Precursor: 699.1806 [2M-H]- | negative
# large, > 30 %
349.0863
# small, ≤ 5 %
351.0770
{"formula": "C16H18N2O5S", "fragments": "349.0863 C16H17N2O5S-", "instrument": "Bruker timsTOF Pro 2", "collision_energy": "20 eV", "ccs": "241.3"}
